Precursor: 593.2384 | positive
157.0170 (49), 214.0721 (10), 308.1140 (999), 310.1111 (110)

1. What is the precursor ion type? [2M+Na]+
2. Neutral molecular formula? C13H20ClN3O2
3. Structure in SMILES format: Cc1c(Cl)c(C(=O)N2CC(C)OCC2(C)C)nn1C
4. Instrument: Bruker timsTOF Pro 2
5. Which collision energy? 60 eV
6. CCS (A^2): 241.2
